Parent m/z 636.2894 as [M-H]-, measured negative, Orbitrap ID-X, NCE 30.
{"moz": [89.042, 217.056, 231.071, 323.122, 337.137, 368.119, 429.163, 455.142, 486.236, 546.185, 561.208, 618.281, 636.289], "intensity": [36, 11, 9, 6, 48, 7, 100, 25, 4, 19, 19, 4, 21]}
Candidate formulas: C38H43N3O4S (-1.2 ppm), C27H51ClF2NO9P (+1.4 ppm), C36H37F2N7O2 (-1.6 ppm), C23H44F5N9O2S2 (-2.0 ppm), C26H40F5N9O2S (+3.3 ppm); 264 CHNOPSFCl formulas within 5 ppm. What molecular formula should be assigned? C38H43N3O4S. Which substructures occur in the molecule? carboxylic acid, thioether, benzene ring, pyridine, indole. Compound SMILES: CCOc1ccc(-c2ccc(Cn3c(CC(C)(C)C(=O)O)c(SC(C)(C)C)c4cc(OCc5ccc(C)cn5)ccc43)cc2)cn1. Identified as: Fiboflapon.
